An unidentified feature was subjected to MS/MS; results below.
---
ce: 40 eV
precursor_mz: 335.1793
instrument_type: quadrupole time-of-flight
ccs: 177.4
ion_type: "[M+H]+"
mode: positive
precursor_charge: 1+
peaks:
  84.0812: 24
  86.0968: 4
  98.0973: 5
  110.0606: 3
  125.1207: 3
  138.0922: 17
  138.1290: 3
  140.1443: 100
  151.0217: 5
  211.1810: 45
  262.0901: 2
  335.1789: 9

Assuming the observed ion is [M+H]+, M is 335.1793 - 1.0073 = 334.1720 Da.
formula_candidates=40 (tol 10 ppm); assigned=C18H26N2O2S; error=+1.6 ppm; rdbe=7
Which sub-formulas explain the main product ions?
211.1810 C12H23N2O+, loss of C6H4OS
151.0217 C8H7OS+, loss of C10H20N2O
140.1443 C9H18N+, loss of C9H9NO2S
138.0922 C8H12NO+, loss of C10H15NOS
125.1207 C8H15N+, loss of C10H12NO2S
98.0973 C6H12N+, loss of C12H15NO2S
86.0968 C5H12N+, loss of C13H15NO2S
84.0812 C5H10N+, loss of C13H17NO2S; tetrahydropyridinium (piperidine type)
Explained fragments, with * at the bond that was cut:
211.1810 *CC(*)C(=O)NC1CCN(CC(C)C)CC1
151.0217 *C1CSc2ccccc2O1
140.1443 *C1CCN(CC(C)C)CC1
It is N-[1-(2-methylpropyl)piperidin-4-yl]-2,3-dihydro-1,4-benzoxathiine-2-carboxamide, C18H26N2O2S; SMILES string CC(C)CN1CCC(NC(=O)C2CSc3ccccc3O2)CC1.
